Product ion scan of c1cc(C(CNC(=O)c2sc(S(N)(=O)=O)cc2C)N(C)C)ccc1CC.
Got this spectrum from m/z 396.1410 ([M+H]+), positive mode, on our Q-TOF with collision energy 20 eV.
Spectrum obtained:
MZ = 351.084; rel = 100; ion = C16H19N2O3S2+
MZ = 203.979; rel = 30; ion = C6H6NO3S2+
MZ = 396.141; rel = 17; ion = C18H26N3O3S2+
MZ = 353.080; rel = 12
MZ = 174.092; rel = 4; ion = C11H12NO+
MZ = 205.975; rel = 3
MZ = 133.065; rel = 2
